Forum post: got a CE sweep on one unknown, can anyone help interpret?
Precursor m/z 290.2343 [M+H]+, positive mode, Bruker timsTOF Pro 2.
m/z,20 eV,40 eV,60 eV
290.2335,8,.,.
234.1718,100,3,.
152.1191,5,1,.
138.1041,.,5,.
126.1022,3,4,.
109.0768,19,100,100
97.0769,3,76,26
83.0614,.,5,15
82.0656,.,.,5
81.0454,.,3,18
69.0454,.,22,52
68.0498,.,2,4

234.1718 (C12H20N5+) is most intense at low collision energy but is overtaken by 109.0768 (C6H9N2+) at high collision energy.
Question: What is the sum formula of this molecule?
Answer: C16H27N5
Question: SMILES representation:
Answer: c1(C(C)NCc2ccnn2CC)cn(C(C)(C)C)nc1C
Question: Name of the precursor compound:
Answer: [1-(1-tert-butyl-3-methyl-1H-pyrazol-4-yl)ethyl][(1-ethyl-1H-pyrazol-5-yl)methyl]amine
